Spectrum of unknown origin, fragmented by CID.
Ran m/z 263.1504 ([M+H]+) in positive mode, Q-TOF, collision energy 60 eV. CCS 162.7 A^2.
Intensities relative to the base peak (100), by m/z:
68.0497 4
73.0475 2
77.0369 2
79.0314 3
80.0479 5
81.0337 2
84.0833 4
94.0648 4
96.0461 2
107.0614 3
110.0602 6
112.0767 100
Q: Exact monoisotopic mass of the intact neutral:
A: 262.1430
Q: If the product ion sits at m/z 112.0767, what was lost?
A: C7H9N3O
Q: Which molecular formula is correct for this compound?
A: C13H18N4O2
Q: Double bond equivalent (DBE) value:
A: 7
Q: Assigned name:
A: 4-ethyl-N-(1-methyl-2-oxopiperidin-4-yl)pyrimidine-5-carboxamide
Q: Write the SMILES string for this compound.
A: CCc1ncncc1C(=O)NC1CCN(C)C(=O)C1
